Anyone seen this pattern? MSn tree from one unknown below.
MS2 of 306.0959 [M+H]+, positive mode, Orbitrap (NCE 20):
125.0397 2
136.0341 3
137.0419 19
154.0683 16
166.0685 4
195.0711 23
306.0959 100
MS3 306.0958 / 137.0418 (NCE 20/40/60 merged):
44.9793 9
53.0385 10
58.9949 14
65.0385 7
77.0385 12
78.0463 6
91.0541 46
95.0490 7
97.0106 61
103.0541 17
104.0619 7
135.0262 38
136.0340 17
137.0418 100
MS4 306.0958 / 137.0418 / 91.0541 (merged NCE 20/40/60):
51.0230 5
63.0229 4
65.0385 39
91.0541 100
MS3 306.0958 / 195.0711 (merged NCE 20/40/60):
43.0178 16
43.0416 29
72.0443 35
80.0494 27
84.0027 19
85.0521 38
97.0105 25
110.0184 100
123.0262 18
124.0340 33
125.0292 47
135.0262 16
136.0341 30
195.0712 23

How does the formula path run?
C16H17FNO2S+, minus C8H8FNO2 gives C8H9S+, minus CH2S gives C7H7+
C16H17FNO2S+, minus C6H4FO gives C10H13NOS+
{"formula": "C16H16FNO2S", "smiles": "O(CC(=O)N1CCC(c2ccsc2)C1)c1ccc(F)cc1"}
